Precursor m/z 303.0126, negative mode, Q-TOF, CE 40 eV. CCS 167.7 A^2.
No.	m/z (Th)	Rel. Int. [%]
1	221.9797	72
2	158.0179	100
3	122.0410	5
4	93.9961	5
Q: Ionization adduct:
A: [M-H]-
Q: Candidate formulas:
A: C7H13FN2O6S2 (-0.1 ppm), C10H10ClFN4O2S (+0.6 ppm), C10H9F5O3S (+2.0 ppm), C12H11Cl2FN2O2 (+5.6 ppm), C15H10Cl2N2O (+9.4 ppm); 77 CHNOPSFCl formulas within 10 ppm
Q: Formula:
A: C10H10ClFN4O2S
Q: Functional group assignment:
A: sulfonamide, benzene ring, aryl fluoride, aryl chloride
Q: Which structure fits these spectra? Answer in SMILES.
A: CN(Cc1nnc[nH]1)S(=O)(=O)c1cc(F)cc(Cl)c1
